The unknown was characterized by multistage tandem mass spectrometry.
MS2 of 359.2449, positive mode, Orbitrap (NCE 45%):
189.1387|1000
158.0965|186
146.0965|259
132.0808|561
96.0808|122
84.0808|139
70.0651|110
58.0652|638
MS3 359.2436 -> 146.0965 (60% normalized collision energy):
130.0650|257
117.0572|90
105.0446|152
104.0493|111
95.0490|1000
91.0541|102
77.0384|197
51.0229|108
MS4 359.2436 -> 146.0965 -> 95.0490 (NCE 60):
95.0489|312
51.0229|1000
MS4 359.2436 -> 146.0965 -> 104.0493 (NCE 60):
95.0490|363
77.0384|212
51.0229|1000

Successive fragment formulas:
C20H31N4O2+ -(C10H19N3O2)-> C10H12N+ -(C3H6)-> C7H6N+
adduct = [M+H]+
formula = C20H30N4O2
smiles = CC(=O)NC1CCCN(C(=O)CN2CCCN(c3ccccc3)CC2)C1
